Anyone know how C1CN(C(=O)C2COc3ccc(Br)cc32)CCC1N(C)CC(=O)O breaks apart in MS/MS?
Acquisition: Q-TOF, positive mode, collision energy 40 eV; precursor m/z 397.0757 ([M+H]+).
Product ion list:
#mz RelativeIntensity
84.0808 1.00
90.0567 0.02
96.0832 0.04
102.0555 0.06
110.0627 0.07
118.0418 0.60
119.0493 0.06
173.1063 0.06
196.9601 0.84
253.9818 0.06
308.0304 0.27
310.0233 0.10
CCS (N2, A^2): 178.9
